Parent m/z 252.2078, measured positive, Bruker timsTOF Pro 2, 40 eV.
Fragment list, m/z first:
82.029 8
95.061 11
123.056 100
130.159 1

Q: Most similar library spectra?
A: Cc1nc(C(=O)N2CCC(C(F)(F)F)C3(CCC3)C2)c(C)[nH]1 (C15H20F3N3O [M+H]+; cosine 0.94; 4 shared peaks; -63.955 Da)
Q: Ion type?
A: [M+H]+
Q: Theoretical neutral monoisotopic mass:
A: 251.1998
Q: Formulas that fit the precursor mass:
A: C11H26FN3O2 (-1.5 ppm), C14H25N3O (+3.0 ppm), C7H22FN9 (+9.2 ppm)
Q: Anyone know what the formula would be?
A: C14H25N3O
Q: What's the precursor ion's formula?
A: C14H26N3O+
Q: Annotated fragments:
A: 123.056 C6H7N2O+; 95.061 C5H7N2+; 82.029 C4H4NO+
Q: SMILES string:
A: c1(C)[nH]c(C)nc1C(=O)N(CC)CC(CC)CC
